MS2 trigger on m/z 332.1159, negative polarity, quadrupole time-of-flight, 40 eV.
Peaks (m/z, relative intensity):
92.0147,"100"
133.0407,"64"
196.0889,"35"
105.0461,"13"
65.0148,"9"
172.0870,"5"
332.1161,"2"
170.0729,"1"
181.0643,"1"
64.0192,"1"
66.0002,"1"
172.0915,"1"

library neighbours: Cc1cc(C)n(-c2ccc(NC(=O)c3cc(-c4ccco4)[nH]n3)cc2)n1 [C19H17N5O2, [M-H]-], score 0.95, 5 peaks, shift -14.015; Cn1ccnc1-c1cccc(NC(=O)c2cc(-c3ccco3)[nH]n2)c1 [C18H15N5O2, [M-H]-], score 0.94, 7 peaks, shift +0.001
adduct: [M-H]-
candidate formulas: C10H17ClFN9O (+0.9 ppm), C18H15N5O2 (+1.8 ppm), C12H22F3NO4S (+3.0 ppm), C15H19ClF3N3 (+3.7 ppm), C12H19F4NO5 (+9.7 ppm); 57 CHNOPSFCl formulas within 10 ppm
formula: C18H15N5O2
smiles: Cn1nccc1-c1cccc(NC(=O)c2cc(-c3ccco3)[nH]n2)c1
